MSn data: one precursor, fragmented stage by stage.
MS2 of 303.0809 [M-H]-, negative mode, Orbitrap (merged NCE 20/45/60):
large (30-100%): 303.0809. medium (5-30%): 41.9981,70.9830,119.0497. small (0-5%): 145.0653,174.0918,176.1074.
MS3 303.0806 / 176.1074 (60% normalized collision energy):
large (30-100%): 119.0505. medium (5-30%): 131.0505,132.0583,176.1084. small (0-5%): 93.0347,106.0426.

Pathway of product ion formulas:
C15H15N2O3S-, minus C4HNO2S gives C11H14NO-
FORMULA	C15H16N2O3S
SMILES	O=C(c1csc(=O)[nH]1)N1CCC(c2ccc(O)cc2)CC1
